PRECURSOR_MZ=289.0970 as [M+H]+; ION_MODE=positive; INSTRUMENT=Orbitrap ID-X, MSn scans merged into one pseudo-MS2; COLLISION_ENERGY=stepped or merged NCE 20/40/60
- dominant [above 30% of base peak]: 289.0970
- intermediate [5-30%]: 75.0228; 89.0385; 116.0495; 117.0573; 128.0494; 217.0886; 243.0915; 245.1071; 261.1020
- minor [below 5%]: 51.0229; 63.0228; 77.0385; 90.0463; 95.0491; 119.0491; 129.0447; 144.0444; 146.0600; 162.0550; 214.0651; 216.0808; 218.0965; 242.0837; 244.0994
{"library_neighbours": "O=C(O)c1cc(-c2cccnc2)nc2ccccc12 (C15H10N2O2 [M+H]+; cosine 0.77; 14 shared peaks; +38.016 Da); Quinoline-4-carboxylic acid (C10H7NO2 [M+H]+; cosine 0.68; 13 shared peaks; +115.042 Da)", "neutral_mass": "288.0899", "candidate_formulas": "C18H12N2O2 (-0.5 ppm), C11H17F4O2P (-1.8 ppm), C13H12F4N2O (+4.0 ppm); 25 CHNOPSFCl formulas within 5 ppm", "formula": "C18H12N2O2", "class": "Quinoline carboxylic acids", "groups": "carboxylic acid; benzene ring; pyridine; indole", "smiles": "O=C(O)c1cc(-c2c[nH]c3ccccc23)nc2ccccc12", "name": "2-(1H-indol-3-yl)quinoline-4-carboxylic acid"}
